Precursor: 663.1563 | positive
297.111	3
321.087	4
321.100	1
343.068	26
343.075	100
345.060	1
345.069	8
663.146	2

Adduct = [2M+Na]+
Neutral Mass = 320.0831
Formula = C15H16N2O4S
Instrument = Bruker timsTOF Pro 2
Collision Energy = stepped 20/40/60 eV
Ccs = 266.7
